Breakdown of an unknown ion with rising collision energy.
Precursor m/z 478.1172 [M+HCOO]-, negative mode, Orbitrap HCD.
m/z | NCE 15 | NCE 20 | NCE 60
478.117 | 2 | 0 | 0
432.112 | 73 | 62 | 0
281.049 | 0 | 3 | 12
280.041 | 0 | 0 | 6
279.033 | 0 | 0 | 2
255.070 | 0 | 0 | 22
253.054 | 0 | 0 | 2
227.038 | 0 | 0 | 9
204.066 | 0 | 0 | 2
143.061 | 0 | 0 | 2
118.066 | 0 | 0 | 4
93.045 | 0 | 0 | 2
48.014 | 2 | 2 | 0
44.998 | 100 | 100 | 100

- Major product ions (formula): 432.112 C24H19ClN3O3-; 281.049 C16H10ClN2O-; 255.070 C15H12ClN2-; 44.998 CHO2-
- What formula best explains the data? C24H20ClN3O3
- Identify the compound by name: N-[(2H-1,3-BENZODIOXOL-5-YL)METHYL]-3-[2-(4-CHLOROPHENYL)IMIDAZO[1,2-A]PYRIDIN-3-YL]PROPANAMIDE
- Please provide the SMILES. n1c(-c2ccc(Cl)cc2)c(CCC(=O)NCc2ccc3c(c2)OCO3)n2ccccc12
